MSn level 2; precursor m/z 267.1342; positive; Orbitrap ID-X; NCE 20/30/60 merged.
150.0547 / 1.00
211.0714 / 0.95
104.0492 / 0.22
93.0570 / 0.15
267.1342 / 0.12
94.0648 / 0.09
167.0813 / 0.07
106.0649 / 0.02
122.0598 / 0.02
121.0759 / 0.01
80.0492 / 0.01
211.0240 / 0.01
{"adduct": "[M+H]+", "formula": "C13H18N2O4", "fragments": "211.0714 C9H11N2O4+, 167.0813 C8H11N2O2+, 150.0547 C8H8NO2+, 104.0492 C7H6N+, 94.0648 C6H8N+, 93.0570 C6H7N+", "rdbe": "6", "smiles": "C(=O)(O)C(Cc1ccncc1)NC(=O)OC(C)(C)C"}
